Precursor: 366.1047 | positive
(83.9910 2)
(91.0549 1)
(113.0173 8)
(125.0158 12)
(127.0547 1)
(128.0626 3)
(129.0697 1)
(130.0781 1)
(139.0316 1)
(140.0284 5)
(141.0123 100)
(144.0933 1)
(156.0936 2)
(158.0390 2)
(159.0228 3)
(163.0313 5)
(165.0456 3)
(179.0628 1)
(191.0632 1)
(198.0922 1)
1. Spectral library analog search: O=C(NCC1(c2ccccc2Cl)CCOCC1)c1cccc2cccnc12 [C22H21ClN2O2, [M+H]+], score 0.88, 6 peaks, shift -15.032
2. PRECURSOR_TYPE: [M+H]+
3. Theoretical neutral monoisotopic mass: 365.0965
4. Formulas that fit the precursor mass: C22H17ClFNO (-2.3 ppm), C17H20ClN3O2S (+2.6 ppm), C17H14F3N3O3 (-3.6 ppm); 117 CHNOPSFCl formulas within 10 ppm
5. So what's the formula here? C17H20ClN3O2S
6. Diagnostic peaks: 125.0158 = chlorobenzyl
7. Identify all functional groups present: amide, benzene ring, thiazole, aryl chloride
8. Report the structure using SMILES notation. CNc1nc(C(=O)NCC2(c3cccc(Cl)c3)CCOCC2)cs1
9. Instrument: Bruker timsTOF Pro 2
10. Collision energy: 40 eV
11. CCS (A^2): 188.7
